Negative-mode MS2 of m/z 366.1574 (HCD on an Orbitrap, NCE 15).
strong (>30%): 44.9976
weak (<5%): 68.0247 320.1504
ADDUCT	[M+HCOO]-
FORMULA	C18H19N5O
PRECURSOR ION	C19H20N5O3-
GROUPS	urea, benzene ring
SMILES	O=C(NCCn1nccn1)NC(c1ccccc1)c1ccccc1
